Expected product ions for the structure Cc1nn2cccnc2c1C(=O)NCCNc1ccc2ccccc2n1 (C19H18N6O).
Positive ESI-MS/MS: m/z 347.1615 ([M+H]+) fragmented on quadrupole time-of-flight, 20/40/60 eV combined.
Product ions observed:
105.0451, 14.6;
118.0404, 2.2 "C6H4N3+";
128.0499, 4.4 "C9H6N+";
132.0563, 11.5 "C7H6N3+";
144.0437, 3.1;
145.0768, 2.0 "C9H9N2+";
159.0673, 38.1 "C8H7N4+";
160.0517, 100.0 "C8H6N3O+";
171.0925, 15.9 "C11H11N2+";
203.0936, 47.1 "C10H11N4O+";
214.0982, 7.5 "C12H12N3O+";
329.1523, 10.2 "C19H17N6+";
347.1621, 95.2 "C19H19N6O+"
Ion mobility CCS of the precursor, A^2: 182.2
